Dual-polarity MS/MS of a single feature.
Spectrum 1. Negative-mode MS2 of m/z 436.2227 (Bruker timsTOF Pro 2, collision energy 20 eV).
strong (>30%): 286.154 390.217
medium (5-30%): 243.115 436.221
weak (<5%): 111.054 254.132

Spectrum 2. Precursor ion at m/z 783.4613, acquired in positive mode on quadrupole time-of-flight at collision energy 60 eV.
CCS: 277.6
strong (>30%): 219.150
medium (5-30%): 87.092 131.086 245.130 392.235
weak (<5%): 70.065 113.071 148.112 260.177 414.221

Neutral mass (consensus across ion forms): 391.2245 from 436.2227 as [M+HCOO]-; 391.2270 from 783.4613 as [2M+H]+
Question: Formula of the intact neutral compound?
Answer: C24H29N3O2
Question: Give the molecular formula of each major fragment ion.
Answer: from the [M+HCOO]- precursor, 390.217 C24H28N3O2-; 286.154 C16H20N3O2-
Question: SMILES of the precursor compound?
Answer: C1(NC(=O)NC2CCN(C(=O)CCc3ccccc3)C2)CCC1c1ccccc1
